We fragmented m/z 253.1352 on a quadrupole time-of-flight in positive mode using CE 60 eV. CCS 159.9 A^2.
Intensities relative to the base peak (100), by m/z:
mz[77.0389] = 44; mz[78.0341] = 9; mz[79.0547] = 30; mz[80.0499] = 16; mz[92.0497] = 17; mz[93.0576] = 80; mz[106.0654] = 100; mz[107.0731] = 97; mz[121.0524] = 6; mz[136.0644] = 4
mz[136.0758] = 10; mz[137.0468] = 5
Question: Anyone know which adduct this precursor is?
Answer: [M+H]+
Question: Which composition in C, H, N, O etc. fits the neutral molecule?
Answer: C13H17FN2O2
Question: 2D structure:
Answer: CCc1cncc(C(=O)N2CC(F)CC2CO)c1
